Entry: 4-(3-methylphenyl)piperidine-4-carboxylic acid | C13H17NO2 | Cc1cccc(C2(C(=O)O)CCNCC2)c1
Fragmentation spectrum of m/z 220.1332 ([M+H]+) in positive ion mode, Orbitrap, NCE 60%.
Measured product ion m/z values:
mz,intensity,formula
41.0259,2,C2H3N+
42.0336,100,C2H4N+
56.0492,50,C3H6N+
91.0538,4,C7H7+
105.0694,21,C8H9+
117.0695,6,C9H9+
119.0851,5,C9H11+
130.0773,4,C10H10+
145.1008,6,C11H13+
